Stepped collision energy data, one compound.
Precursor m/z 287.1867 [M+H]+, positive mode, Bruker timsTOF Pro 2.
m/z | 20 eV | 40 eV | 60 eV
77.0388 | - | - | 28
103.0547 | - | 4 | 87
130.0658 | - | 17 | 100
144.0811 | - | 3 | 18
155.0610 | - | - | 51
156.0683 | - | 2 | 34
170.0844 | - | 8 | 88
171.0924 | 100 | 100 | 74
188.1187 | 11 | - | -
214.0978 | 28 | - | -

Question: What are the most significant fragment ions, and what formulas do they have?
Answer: 214.0978 C12H12N3O+; 188.1187 C11H14N3+; 171.0924 C11H11N2+; 170.0844 C11H10N2+; 156.0683 C10H8N2+; 155.0610 C10H7N2+; 77.0388 C6H5+
Question: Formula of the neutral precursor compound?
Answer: C16H22N4O
Question: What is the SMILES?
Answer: CC(C)CNC(=O)NC(c1ccccc1)c1nccn1C
